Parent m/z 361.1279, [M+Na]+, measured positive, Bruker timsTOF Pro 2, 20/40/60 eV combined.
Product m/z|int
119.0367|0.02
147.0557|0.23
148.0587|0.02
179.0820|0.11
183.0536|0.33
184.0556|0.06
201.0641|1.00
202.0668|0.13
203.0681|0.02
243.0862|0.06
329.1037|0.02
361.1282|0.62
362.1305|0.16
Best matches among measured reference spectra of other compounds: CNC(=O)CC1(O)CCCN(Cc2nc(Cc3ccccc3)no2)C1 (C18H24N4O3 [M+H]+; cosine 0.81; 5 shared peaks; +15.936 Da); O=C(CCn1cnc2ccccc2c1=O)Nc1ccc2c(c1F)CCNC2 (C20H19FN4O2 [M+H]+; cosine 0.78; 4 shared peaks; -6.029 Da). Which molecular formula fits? C18H18N4O3. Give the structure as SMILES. COC(=O)Nc1cccc(NCc2noc(Cc3ccccc3)n2)c1.
